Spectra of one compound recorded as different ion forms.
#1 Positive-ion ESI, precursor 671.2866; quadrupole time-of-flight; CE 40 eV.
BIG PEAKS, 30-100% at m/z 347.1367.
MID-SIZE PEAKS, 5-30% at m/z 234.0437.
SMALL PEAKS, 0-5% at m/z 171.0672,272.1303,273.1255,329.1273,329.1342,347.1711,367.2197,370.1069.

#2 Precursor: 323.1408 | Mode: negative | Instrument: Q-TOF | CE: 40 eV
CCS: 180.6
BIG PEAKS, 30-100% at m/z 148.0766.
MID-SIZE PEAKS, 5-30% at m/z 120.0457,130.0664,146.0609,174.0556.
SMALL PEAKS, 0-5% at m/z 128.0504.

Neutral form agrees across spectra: 324.1487 from 671.2866 as [2M+Na]+, 324.1481 from 323.1408 as [M-H]-.
{"formula": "C19H20N2O3", "fragments": "from the [M-H]- precursor, 174.0556 C10H8NO2-; 148.0766 C9H10NO-; 146.0609 C9H8NO-; 130.0664 C9H8N-; 120.0457 C7H6NO-", "smiles": "Cc1ccccc1C(=O)NCC(=O)N1CCCc2cccc(O)c21"}
